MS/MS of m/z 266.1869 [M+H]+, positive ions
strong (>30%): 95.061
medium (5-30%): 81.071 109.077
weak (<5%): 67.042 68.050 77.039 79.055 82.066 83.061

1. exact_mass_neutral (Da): 265.1790
2. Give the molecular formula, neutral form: C14H23N3O2
3. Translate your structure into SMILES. CN(C(=O)CCc1ccn(C)n1)C1CCC(O)CC1
4. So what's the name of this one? N-methyl-3-(1-methyl-1H-pyrazol-3-yl)-N-[(1r,4r)-4-hydroxycyclohexyl]propanamide
5. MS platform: Bruker timsTOF Pro 2
6. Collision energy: 60 eV
7. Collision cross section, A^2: 166.7
